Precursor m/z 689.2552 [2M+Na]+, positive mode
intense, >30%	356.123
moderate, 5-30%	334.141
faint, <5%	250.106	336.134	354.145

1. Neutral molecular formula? C16H19N3O5
2. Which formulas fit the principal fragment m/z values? 356.123 C16H19N3NaO5+
3. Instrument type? Bruker timsTOF Pro 2
4. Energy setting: 40 eV
5. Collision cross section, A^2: 247.3
